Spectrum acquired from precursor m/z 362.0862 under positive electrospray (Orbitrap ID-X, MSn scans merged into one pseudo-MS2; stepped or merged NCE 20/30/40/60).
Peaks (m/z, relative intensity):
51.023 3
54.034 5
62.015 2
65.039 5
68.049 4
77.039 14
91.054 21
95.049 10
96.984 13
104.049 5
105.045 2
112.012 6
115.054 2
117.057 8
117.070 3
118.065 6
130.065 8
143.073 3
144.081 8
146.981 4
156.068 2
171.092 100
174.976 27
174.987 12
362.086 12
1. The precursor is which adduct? [M+H]+
2. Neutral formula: C18H14ClF2N3O
3. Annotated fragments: 174.976 C7H2ClF2O+; 171.092 C11H11N2+; 112.012 C6H2F2+; 77.039 C6H5+; 54.034 C3H4N+
4. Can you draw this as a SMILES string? O=C(NCCc1ccn(-c2ccccc2)n1)c1cc(F)c(F)cc1Cl
